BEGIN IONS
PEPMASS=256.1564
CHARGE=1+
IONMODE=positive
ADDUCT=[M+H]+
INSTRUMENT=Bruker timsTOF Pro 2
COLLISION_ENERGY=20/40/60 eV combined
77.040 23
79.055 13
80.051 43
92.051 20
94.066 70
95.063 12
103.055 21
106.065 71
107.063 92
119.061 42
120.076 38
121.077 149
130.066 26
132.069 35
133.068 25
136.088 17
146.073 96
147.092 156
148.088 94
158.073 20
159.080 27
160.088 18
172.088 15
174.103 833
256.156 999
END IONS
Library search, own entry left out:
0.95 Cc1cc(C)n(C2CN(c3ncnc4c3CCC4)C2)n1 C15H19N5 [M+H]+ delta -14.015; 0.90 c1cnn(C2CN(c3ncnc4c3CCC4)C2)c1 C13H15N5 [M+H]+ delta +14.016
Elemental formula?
C14H17N5
Elemental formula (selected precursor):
C14H18N5+
Major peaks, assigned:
174.103 C10H12N3+, 148.088 C8H10N3+, 147.092 C9H11N2+, 146.073 C8H8N3+, 121.077 C7H9N2+, 107.063 C6H7N2+, 106.065 C7H8N+, 94.066 C6H8N+
Structure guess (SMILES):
Cc1cnn(C2CN(c3ncnc4c3CCC4)C2)c1
Proper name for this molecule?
1-(1-{5H,6H,7H-cyclopenta[d]pyrimidin-4-yl}azetidin-3-yl)-4-methyl-1H-pyrazole
